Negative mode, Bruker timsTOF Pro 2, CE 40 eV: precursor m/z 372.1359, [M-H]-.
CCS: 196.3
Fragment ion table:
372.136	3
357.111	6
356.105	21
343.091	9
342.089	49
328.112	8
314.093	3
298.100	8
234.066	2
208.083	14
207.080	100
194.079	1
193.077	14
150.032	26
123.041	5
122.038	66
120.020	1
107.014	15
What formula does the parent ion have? C22H18N3O3-
Assigned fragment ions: 356.105 C21H14N3O3-; 342.089 C20H12N3O3-; 328.112 C20H14N3O2-; 298.100 C19H12N3O-; 193.077 C13H9N2-
Looking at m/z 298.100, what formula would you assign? C19H12N3O-
Molecular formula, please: C22H19N3O3
Proper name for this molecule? 3,4-dimethoxy-N-{2-phenylimidazo[1,2-a]pyridin-3-yl}benzamide
SMILES: COc1ccc(C(=O)Nc2c(-c3ccccc3)nc3ccccn23)cc1OC
